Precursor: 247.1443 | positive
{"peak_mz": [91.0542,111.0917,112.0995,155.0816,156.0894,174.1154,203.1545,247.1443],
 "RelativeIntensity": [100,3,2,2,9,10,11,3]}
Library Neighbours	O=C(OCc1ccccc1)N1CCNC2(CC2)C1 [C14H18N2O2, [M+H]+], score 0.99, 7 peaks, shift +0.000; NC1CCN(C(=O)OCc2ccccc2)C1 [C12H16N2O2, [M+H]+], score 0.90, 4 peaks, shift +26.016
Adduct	[M+H]+
Formula	C14H18N2O2
Fragments	203.1545 C13H19N2+; 174.1154 C11H14N2+; 156.0894 C7H12N2O2+; 111.0917 C6H11N2+; 91.0542 C7H7+
Rdbe	7
Groups	secondary amine; carbamate; benzene ring; piperazine
Smiles	O=C(OCc1ccccc1)N1CCNCC12CC2
Instrument	Orbitrap ID-X
Collision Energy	NCE 20%
